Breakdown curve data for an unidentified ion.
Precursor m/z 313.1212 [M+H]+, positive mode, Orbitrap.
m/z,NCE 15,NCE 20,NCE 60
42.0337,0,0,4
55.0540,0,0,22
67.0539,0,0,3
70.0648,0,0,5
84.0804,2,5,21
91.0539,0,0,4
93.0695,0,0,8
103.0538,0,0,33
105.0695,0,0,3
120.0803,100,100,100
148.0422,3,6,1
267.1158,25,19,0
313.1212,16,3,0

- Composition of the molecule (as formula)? C14H20N2O4S
- Assigned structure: c1ccccc1CC(NS(=O)(=O)N1CCCC1C)C(=O)O
